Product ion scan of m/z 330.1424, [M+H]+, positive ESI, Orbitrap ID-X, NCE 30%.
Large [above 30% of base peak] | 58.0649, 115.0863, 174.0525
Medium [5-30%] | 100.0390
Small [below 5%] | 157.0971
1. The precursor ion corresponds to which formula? C15H19F3N3O2+
2. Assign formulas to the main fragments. 174.0525 C8H7F3N+; 157.0971 C7H13N2O2+; 115.0863 C5H11N2O+; 100.0390 C4H6NO2+; 58.0649 C3H8N+
3. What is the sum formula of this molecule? C15H18F3N3O2
4. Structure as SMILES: NC(CC(=O)NCC(=O)NC1CC1)Cc1cc(F)c(F)cc1F
